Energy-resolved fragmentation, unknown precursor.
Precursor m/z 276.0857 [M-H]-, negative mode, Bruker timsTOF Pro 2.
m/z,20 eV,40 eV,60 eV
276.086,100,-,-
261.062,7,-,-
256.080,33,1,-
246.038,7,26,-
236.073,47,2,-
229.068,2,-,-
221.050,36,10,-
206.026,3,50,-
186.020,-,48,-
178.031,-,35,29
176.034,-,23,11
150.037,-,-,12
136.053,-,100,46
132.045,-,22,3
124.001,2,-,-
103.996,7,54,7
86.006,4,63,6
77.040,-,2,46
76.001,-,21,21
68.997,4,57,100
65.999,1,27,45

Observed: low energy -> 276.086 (C12H13F3NO3-) base peak; high energy -> 68.997 (CF3-) base peak.
- Molecular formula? C12H14F3NO3
- Assigned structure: COc1cc(C(=O)NCC(F)(F)F)cc(OC)c1C
- Which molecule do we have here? 3,5-dimethoxy-4-methyl-N-(2,2,2-trifluoroethyl)benzamide
